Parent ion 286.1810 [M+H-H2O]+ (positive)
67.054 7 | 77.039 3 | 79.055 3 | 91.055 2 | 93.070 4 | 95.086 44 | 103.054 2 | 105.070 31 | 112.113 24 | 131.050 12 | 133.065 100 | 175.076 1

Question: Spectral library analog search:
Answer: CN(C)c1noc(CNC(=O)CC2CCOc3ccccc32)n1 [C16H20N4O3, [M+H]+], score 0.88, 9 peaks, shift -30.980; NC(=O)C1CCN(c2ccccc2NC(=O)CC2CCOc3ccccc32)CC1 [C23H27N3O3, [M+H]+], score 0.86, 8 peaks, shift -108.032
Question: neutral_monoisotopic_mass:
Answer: 303.1834
Question: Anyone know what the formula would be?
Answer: C18H25NO3
Question: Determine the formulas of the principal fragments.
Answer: 133.065 C9H9O+, 131.050 C9H7O+, 112.113 C7H14N+, 105.070 C8H9+, 95.086 C7H11+
Question: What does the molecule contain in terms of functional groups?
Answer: amide; alcohol; benzene ring
Question: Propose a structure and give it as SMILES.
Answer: O=C(CC1CCOc2ccccc21)NCC1(O)CCCCC1
Question: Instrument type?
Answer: Bruker timsTOF Pro 2
Question: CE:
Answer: 40 eV
Question: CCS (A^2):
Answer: 166.5
